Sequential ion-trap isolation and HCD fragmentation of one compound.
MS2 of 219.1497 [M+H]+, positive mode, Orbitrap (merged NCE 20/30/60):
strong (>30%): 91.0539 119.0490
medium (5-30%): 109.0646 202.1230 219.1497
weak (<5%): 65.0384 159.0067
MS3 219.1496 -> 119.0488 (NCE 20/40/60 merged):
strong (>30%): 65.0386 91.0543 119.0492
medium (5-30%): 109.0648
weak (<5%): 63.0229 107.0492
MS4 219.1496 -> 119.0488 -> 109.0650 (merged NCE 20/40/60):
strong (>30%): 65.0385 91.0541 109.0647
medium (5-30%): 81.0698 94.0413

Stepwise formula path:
C13H19N2O+ -(C5H12N2)-> C8H7O+
{"formula": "C13H18N2O", "name": "1-(2-METHYLBENZOYL)PIPERIDIN-4-AMINE", "smiles": "Cc1ccccc1C(=O)N1CCC(N)CC1"}
